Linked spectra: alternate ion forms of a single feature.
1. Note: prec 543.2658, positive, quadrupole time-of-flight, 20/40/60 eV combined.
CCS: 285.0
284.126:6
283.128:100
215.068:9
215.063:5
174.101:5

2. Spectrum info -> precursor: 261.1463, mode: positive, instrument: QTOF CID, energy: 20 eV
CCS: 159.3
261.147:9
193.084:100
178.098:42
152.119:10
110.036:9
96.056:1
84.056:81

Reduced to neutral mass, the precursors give 260.1383 from 543.2658 as [2M+Na]+; 260.1390 from 261.1463 as [M+H]+.
FORMULA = C12H16N6O
FRAGMENTS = from the [2M+Na]+ precursor, 283.128 C12H16N6NaO+, 215.068 C9H7N6O+, 174.101 C8H13N3Na+
NAME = 3-[1-(1-cyclopropylethyl)-1H-pyrazol-5-yl]-1-(1H-pyrazol-3-yl)urea
SMILES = C1CC1C(C)n1nccc1NC(=O)Nc1cc[nH]n1
